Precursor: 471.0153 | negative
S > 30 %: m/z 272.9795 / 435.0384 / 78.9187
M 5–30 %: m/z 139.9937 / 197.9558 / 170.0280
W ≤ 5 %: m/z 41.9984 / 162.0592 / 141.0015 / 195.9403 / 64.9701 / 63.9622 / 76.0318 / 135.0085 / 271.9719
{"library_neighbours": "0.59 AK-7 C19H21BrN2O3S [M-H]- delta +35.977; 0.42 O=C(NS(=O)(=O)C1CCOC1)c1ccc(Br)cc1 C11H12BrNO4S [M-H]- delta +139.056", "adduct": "[M+Cl]-", "neutral_mass": "436.0456", "formula": "C19H21BrN2O3S", "fragments": "435.0384 C19H20BrN2O3S-; 197.9558 C7H5BrNO-; 78.9187 Br-", "groups": "amide; sulfonamide; benzene ring; aryl bromide", "smiles": "CN(C1CCCC1)S(=O)(=O)c1ccc(C(=O)Nc2cccc(Br)c2)cc1", "instrument": "Orbitrap ID-X, MSn scans merged into one pseudo-MS2", "collision_energy": "stepped or merged NCE 15/20/40/60"}
